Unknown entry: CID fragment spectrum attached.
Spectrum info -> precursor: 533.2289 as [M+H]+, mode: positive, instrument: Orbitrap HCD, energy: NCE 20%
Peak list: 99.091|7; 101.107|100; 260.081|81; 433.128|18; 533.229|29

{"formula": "C29H27F3N6O", "groups": "amide; tertiary amine; benzene ring; pyridine; piperazine; pyrazole; trifluoromethyl", "smiles": "Cc1ccc(C(=O)Nc2ccc(CN3CCN(C)CC3)c(C(F)(F)F)c2)cc1C#Cc1cnc2[nH]ncc2c1"}
